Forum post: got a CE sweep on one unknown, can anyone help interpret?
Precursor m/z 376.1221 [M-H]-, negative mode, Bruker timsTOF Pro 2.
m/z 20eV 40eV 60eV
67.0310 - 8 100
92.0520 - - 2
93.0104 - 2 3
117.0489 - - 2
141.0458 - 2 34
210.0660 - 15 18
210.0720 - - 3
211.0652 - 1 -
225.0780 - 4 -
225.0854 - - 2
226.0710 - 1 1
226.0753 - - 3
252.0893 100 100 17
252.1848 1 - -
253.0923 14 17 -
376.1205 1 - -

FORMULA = C20H16FN5O2
SMILES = O=c1[nH]c(N2CCOc3cccc(F)c3C2)nc2c1cnn2-c1ccccc1
NAME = 6-(6-fluoro-2,3,4,5-tetrahydro-1,4-benzoxazepin-4-yl)-1-phenyl-1H,4H,5H-pyrazolo[3,4-d]pyrimidin-4-one
